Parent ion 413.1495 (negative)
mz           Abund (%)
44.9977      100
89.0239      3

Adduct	[M+HCOO]-
Formula	C16H24N4O4S
Smiles	O(c1cnccn1)C1CCCN(C(=O)C2CCN(S(C)(=O)=O)CC2)C1
Instrument	Orbitrap ID-X
Collision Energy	60% (normalized)
